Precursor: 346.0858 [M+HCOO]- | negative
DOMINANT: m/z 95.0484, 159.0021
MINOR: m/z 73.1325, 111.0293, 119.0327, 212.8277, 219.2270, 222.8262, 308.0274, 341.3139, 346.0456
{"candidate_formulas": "C13H17FNO4P (-1.1 ppm), C14H17ClFNO3 (-1.7 ppm), C8H18ClFN5O2P (+1.8 ppm), C17H16ClNO2 (+2.1 ppm); 46 CHNOPSFCl formulas within 10 ppm", "formula": "C14H17ClFNO3", "smiles": "C1CCC(CNC(=O)c2cc(OC)cc(Cl)c2F)C1O", "instrument": "Bruker timsTOF Pro 2", "collision_energy": "40 eV", "ccs": "175.5"}
